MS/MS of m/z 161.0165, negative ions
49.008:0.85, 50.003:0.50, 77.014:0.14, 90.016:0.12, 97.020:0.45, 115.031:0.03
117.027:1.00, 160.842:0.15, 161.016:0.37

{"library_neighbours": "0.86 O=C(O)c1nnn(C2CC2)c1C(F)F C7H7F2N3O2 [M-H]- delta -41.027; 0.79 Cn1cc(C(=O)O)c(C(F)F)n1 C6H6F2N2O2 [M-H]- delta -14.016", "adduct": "[M-H]-", "candidate_formulas": "C10H7Cl (+0.9 ppm), C5H4F2N2O2 (-1.9 ppm)", "formula": "C5H4F2N2O2", "fragments": "117.027 C4H3F2N2-; 97.020 C4H2FN2-; 50.003 C3N-", "smiles": "c1(C(=O)O)cnn(C(F)F)c1", "instrument": "Orbitrap ID-X", "collision_energy": "stepped or merged NCE 15/20/60"}
